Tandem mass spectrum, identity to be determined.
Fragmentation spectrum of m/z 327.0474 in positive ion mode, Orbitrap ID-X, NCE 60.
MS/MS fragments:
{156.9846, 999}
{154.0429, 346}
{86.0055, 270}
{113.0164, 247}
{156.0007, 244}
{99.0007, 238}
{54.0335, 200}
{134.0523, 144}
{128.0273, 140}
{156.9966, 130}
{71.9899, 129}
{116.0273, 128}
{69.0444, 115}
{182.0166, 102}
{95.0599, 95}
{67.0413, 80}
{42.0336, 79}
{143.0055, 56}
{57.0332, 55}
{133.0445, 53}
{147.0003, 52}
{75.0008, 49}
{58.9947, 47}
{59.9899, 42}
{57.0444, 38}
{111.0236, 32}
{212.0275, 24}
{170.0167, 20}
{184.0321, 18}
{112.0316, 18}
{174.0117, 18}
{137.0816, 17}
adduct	[M+H]+
formula	C13H12ClFN4OS
smiles	c1(Cl)cc(F)cc(C(=O)NC2CN(c3nnc(C)s3)C2)c1
